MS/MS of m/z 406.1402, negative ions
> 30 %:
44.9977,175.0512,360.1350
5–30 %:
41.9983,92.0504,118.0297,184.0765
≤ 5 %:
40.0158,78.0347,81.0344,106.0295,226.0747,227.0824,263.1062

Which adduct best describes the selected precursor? [M+HCOO]-. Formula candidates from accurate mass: C12H25ClFN3O6 (+1.1 ppm), C21H19N3O3 (-1.8 ppm), C21H22ClF2N (+3.1 ppm), C11H20ClF4N7 (+4.2 ppm), C19H18F3N3O (+5.0 ppm); 42 CHNOPSFCl formulas within 5 ppm. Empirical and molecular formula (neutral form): C21H19N3O3. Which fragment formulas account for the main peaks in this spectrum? 360.1350 C21H18N3O3-; 227.0824 C13H11N2O2-; 184.0765 C12H10NO-; 175.0512 C9H7N2O2-; 118.0297 C7H4NO-; 92.0504 C6H6N-; 41.9983 CNO-. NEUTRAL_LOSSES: CH2O2 (formic acid from the adduct) to 360.1350. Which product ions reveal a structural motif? 41.9983 = cyanate. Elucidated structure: CNC(=O)c1cccc(NC(=O)c2nc(-c3ccccc3)oc2C2CC2)c1. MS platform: Orbitrap ID-X, MSn scans merged into one pseudo-MS2. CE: stepped or merged NCE 15/20/40/60.
